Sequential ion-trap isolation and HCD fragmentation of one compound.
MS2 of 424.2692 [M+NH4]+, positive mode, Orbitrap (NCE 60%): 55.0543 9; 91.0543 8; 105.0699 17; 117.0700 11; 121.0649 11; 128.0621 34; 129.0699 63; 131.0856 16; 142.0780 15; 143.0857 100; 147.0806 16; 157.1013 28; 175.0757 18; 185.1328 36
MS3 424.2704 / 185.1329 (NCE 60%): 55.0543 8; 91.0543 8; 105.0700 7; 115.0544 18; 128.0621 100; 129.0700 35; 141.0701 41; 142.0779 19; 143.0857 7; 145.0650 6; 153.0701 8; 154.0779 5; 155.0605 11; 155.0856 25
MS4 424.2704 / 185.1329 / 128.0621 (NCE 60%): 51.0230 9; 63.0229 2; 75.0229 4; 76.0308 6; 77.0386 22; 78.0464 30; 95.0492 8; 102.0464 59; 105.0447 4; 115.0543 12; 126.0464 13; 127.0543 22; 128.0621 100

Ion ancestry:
C23H38NO6+, minus C9H21NO6 gives C14H17+, minus C4H9 gives C10H8+
{"formula": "C23H34O6", "smiles": "C(C)(=O)OCCCC(C)C1=C(C)CC2OC(=O)C(=C)C2C1OC(=O)CC(C)CC"}
